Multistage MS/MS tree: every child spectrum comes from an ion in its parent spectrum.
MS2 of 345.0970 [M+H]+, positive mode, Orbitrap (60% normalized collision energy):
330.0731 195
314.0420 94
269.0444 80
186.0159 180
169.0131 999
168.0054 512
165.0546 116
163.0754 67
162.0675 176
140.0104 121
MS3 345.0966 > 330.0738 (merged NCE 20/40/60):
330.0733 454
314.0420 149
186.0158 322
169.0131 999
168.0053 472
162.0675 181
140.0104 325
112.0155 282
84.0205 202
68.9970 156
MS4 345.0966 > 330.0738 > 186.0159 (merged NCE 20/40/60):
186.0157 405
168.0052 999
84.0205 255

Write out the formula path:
C18H17O7+ -(CH3)-> C17H14O7+
1. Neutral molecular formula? C18H16O7
2. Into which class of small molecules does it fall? O-methylated flavonoids
3. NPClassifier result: Shikimates and Phenylpropanoids > Flavonoids
4. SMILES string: c1cc(-c2cc(=O)c3c(O)c(OC)c(O)cc3o2)cc(OC)c1OC
5. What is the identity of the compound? Eupatilin
